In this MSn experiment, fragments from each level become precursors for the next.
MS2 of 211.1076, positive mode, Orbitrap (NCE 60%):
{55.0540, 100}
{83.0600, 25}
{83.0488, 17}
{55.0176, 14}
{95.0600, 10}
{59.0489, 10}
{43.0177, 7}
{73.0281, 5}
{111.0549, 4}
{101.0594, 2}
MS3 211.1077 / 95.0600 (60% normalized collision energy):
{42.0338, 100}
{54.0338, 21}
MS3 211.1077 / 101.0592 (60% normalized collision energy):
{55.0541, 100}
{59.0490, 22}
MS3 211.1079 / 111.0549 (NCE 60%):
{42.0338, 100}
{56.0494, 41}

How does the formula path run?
C10H15N2O3+, minus C5H8O3 gives C5H7N2+
C10H15N2O3+, minus C5H6N2O gives C5H9O2+
C10H15N2O3+, minus C5H8O2 gives C5H7N2O+
ADDUCT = [M+H]+
FORMULA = C10H14N2O3
SMILES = Cn1cc(C2OCCCC2C(=O)O)cn1
